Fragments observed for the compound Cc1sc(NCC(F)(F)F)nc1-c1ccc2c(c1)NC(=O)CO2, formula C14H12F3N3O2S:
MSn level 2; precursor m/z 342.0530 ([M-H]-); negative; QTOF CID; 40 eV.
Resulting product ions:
68.996	56	CF3-
123.017	24
175.010	12
184.054	7
216.023	12	C10H6N3OS-
216.033	9
217.031	100
233.016	6
244.055	87	C12H10N3OS-
259.042	28
272.050	98	C13H10N3O2S-
314.060	12	C13H11F3N3OS-
Ion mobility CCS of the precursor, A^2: 177.9
